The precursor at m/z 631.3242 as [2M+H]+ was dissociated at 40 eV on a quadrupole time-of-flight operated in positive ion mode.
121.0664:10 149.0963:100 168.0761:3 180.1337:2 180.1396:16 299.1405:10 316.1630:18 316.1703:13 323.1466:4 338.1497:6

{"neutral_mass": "315.1583", "formula": "C17H21N3O3", "precursor_ion": "C34H43N6O6+", "fragments": "299.1405 C17H19N2O3+; 180.1396 C11H18NO+; 168.0761 C7H10N3O2+; 149.0963 C10H13O+; 121.0664 C8H9O+", "diagnostic_ions": "121.0664 = methoxybenzyl", "smiles": "COc1ccc(CC(C)N(C)C(=O)c2cc(C(N)=O)c[nH]2)cc1"}
